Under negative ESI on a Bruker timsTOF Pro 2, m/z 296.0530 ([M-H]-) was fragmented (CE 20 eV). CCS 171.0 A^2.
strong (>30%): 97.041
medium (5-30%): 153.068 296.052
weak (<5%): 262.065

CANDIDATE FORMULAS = C12H15N3O2S2 (-1.0 ppm), C7H7F4N7O2 (+1.8 ppm), C10H6F3N7O (+5.7 ppm), C6H11F4N3O6 (+6.3 ppm), C11H14ClF2NO4 (+7.9 ppm); 56 CHNOPSFCl formulas within 10 ppm
FORMULA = C12H15N3O2S2
PRECURSOR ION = C12H14N3O2S2-
FRAGMENTS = 153.068 C7H9N2O2-; 97.041 C4H5N2O-
GROUPS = amide; thioether; thiazole
SMILES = Cc1cc(NC(=O)C(C)SCc2csc(C)n2)on1
